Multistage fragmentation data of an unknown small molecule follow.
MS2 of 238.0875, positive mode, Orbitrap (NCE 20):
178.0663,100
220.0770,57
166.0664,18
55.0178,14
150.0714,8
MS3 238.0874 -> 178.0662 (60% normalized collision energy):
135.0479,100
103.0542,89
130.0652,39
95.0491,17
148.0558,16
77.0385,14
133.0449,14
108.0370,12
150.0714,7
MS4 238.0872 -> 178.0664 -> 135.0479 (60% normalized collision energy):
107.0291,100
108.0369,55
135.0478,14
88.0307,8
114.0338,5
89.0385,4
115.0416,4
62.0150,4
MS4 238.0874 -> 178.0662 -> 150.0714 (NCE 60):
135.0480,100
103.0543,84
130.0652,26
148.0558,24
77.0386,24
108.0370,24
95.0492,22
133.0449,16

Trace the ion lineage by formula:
C12H13FNO3+ -(C2H4O2)-> C10H9FNO+ -(C2H3O)-> C8H6FN+
C12H13FNO3+ -(C2H4O2)-> C10H9FNO+ -(CO)-> C9H9FN+
Question: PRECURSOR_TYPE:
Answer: [M+H]+
Question: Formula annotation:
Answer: C12H12FNO3
Question: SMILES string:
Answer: O=C(O)CCN1C(=O)CCc2cc(F)ccc21
